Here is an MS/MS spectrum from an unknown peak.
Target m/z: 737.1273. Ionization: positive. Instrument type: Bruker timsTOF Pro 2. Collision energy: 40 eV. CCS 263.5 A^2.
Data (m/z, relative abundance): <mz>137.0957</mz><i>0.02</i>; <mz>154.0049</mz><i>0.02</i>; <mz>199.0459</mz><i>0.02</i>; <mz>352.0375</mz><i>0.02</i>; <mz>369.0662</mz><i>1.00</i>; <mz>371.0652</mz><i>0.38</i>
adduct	[2M+H]+
formula	C16H17ClN2O4S
groups	amide, methoxy, aniline nitrogen, sulfonamide, benzene ring, aryl chloride
smiles	COc1cc(C)c(S(=O)(=O)Nc2ccc(C(N)=O)c(Cl)c2)cc1C
